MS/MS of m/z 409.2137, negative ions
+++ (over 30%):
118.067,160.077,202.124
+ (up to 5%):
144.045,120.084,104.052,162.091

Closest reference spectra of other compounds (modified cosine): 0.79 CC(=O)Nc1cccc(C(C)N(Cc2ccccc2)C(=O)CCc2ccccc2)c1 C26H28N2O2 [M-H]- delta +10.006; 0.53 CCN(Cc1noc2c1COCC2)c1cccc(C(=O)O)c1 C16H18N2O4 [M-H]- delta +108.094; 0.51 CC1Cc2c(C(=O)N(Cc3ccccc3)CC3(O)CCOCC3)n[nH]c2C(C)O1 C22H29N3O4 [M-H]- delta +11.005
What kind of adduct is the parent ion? [M+HCOO]-
What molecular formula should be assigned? C23H28N2O2
Deduce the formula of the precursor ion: C24H29N2O4-
Give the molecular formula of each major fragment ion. 160.077 C10H10NO-; 120.084 C8H10N-; 118.067 C8H8N-; 104.052 C7H6N-
Suggested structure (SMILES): CC(=O)Nc1cccc(C(C)N(Cc2ccccc2)C(=O)C2CCCC2)c1
MS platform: Bruker timsTOF Pro 2
CE: 60 eV
Collision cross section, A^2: 201.4
